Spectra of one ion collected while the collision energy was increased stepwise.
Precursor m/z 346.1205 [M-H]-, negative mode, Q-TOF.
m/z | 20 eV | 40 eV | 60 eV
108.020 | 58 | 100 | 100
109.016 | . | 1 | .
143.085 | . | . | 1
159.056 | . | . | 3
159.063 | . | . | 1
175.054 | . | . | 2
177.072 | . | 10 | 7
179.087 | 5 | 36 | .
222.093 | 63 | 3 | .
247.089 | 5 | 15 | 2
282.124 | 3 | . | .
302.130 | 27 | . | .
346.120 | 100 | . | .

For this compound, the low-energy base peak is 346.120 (C17H17FN3O4-) and the high-energy base peak is 108.020 (C4H2N3O-).
FRAGMENTS: 302.130 C16H17FN3O2-, 222.093 C12H13FNO2-, 108.020 C4H2N3O-
FORMULA: C17H18FN3O4
SMILES: c1(F)ccc(C2(C(=O)Nc3ccn(CC(=O)O)n3)CCOCC2)cc1
